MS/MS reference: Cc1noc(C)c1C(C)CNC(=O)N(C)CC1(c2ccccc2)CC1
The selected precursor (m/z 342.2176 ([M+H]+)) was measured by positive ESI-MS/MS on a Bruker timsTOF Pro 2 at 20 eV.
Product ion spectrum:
strong (>30%): 162.1288 [C11H16N+] 188.1081 [C12H14NO+] 342.2184 [C20H28N3O2+]
medium (5-30%): 131.0866 [C10H11+] 138.0925 [C8H12NO+] 155.1189 [C8H15N2O+] 212.1404 [C10H18N3O2+]
weak (<5%): 160.1129 [C11H14N+] 181.0976 [C9H13N2O2+] 205.1339 [C12H17N2O+]
Collision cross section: 174.4
